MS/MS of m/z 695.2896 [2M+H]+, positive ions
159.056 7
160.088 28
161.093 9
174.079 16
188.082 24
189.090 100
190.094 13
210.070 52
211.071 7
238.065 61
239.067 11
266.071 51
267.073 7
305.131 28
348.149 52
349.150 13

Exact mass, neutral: 347.1416
Which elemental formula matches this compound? C16H21N5O2S
Major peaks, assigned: 266.071 C10H12N5O2S+, 174.079 C8H8N5+
Annotated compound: N-{3-[(cyclohexanesulfinyl)methyl]phenyl}-2-(1H-1,2,3,4-tetrazol-1-yl)acetamide
Which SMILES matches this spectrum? n1ncn(CC(=O)Nc2cccc(CS(=O)C3CCCCC3)c2)n1
Instrument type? Bruker timsTOF Pro 2
CE: 40 eV
CCS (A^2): 258.6
